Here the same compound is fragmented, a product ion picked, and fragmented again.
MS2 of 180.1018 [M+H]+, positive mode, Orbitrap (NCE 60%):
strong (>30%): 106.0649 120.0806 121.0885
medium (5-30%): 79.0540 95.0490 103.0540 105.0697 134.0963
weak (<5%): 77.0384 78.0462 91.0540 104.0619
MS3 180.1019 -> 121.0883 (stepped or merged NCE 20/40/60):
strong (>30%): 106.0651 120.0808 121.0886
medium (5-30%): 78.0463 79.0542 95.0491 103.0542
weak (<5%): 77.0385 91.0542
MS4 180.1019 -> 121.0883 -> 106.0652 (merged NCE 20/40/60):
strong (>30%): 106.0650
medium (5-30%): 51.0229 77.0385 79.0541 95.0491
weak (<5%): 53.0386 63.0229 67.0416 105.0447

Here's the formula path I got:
C10H14NO2+ -(C2H3O2)-> C8H11N+ -(CH3)-> C7H8N+
{"formula": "C10H13NO2", "smiles": "Cc1cccc(C)c1NCC(=O)O"}
